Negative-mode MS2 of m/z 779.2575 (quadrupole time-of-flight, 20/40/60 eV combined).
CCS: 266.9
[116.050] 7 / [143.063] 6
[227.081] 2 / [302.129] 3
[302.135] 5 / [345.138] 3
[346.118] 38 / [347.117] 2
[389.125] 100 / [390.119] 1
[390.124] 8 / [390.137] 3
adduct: [2M-H]-
formula: C21H18N4O4
fragments: 389.125 C21H17N4O4-; 346.118 C20H16N3O3-; 302.129 C19H16N3O-; 143.063 C9H7N2-; 116.050 C8H6N-
smiles: NC(=O)c1cc(C(=O)N2Cc3ccccc3CC2C(=O)O)nn1-c1ccccc1
